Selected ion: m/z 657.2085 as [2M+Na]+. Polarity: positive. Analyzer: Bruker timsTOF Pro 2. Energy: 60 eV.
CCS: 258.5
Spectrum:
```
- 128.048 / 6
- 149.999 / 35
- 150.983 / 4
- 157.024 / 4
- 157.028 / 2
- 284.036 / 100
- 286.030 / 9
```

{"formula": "C17H19NO3S", "groups": "ester, amide, benzene ring, thiophene", "smiles": "CC(C)(C)OC(=O)C(NC(=O)c1cccs1)c1ccccc1"}
